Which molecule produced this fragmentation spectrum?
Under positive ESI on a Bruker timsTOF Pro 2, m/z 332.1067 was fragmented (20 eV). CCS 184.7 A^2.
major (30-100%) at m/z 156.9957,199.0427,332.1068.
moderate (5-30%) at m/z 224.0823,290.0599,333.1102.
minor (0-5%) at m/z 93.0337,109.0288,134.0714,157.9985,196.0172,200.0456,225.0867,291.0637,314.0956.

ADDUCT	[M+H]+
PRECURSOR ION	C16H18N3O3S+
FORMULA	C16H17N3O3S
RDBE	10
SMILES	C(C)(C)Oc1ccc(S(=O)(=O)Nc2cc(C#N)cc(C)n2)cc1
NAME	N-(4-cyano-6-methylpyridin-2-yl)-4-(propan-2-yloxy)benzene-1-sulfonamide
